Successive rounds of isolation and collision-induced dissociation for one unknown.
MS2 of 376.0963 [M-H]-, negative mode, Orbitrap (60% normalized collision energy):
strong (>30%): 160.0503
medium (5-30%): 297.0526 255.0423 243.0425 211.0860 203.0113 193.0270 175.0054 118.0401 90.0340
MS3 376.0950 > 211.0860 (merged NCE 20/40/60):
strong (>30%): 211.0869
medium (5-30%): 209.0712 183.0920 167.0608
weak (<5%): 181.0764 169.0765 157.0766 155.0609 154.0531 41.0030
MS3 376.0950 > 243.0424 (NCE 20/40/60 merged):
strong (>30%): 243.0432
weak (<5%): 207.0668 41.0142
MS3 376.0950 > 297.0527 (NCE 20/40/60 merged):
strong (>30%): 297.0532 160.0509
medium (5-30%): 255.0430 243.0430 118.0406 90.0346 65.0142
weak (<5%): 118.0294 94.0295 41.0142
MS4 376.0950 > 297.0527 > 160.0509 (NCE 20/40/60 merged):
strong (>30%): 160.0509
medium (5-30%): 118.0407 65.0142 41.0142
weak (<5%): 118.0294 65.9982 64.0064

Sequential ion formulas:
C20H15ClN5O- -(C9H6ClO)-> C11H9N5-
C20H15ClN5O- -(C8H7NO)-> C12H8ClN4-
C20H15ClN5O- -(C5H5N)-> C15H10ClN4O- -(C7H4ClN)-> C8H6N3O-
1. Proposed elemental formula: C20H16ClN5O
2. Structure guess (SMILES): O=C1CCCC2=C1C(c1ccccc1Cl)N1NC(c3ccncc3)=NC1=N2
